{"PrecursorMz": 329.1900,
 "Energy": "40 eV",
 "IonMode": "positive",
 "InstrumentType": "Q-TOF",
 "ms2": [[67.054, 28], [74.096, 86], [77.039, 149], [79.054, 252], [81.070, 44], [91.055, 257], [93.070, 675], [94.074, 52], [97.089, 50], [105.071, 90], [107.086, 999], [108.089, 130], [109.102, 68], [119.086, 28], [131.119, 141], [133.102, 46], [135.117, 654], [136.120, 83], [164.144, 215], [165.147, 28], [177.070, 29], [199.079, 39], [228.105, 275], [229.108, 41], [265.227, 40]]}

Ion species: [M+H]+. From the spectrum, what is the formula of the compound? C16H28N2O3S. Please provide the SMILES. CC(C)CNC(=O)CN1C2CC3CCC2(CS1(=O)=O)C3(C)C.
